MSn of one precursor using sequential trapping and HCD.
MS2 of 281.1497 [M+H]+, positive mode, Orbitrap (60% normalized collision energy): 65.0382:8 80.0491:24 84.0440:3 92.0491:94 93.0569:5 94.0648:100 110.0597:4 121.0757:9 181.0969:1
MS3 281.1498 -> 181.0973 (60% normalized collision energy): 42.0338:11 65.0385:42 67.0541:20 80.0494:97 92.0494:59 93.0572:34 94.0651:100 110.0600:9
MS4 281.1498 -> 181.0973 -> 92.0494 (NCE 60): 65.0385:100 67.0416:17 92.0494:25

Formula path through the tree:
C14H21N2O4+ -(C5H8O2)-> C9H13N2O2+ -(C3H7NO2)-> C6H6N+
FORMULA: C14H20N2O4
SMILES: CC(C)(C)OC(=O)N(CCC(=O)O)Cc1cccnc1
